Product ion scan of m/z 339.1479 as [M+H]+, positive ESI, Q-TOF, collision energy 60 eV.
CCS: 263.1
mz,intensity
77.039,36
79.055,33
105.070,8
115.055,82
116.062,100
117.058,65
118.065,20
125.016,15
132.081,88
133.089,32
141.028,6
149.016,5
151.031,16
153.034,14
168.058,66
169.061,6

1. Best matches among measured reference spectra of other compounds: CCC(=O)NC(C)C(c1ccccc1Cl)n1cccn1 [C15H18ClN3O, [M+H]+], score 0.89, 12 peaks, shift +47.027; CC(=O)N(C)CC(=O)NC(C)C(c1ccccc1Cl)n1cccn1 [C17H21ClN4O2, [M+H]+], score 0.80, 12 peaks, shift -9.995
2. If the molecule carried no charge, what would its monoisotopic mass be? 338.1397
3. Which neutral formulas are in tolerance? C13H16F2N8O (-2.6 ppm), C17H23ClN2O3 (+2.7 ppm), C15H19F5N2O (-3.3 ppm), C15H20ClFN6 (-4.7 ppm); 54 CHNOPSFCl formulas within 10 ppm
4. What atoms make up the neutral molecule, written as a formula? C17H23ClN2O3
5. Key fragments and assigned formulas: 168.058 C9H11ClN+, 151.031 C9H8Cl+, 132.081 C9H10N+, 125.016 C7H6Cl+, 116.062 C9H8+, 115.055 C9H7+, 79.055 C6H7+, 77.039 C6H5+
6. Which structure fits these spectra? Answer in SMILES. COC(c1ccccc1Cl)C(C)NC(=O)NC1C=CC(CO)C1
